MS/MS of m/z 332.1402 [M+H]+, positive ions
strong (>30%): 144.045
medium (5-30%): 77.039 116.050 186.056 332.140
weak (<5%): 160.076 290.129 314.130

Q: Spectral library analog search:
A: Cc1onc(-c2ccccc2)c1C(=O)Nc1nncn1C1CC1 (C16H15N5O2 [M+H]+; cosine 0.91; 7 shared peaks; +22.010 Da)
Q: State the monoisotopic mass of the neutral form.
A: 331.1321
Q: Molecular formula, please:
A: C20H17N3O2
Q: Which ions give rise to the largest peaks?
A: 186.056 C11H8NO2+, 160.076 C10H10NO+, 144.045 C9H6NO+, 116.050 C8H6N+, 77.039 C6H5+
Q: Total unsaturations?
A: 14
Q: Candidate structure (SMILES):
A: Cc1cc2cc(NC(=O)c3c(-c4ccccc4)noc3C)ccc2[nH]1
Q: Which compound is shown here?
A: 5-methyl-N-(2-methyl-1H-indol-5-yl)-3-phenyl-1,2-oxazole-4-carboxamide
Q: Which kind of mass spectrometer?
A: Bruker timsTOF Pro 2
Q: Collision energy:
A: 20/40/60 eV combined
Q: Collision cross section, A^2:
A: 181.6
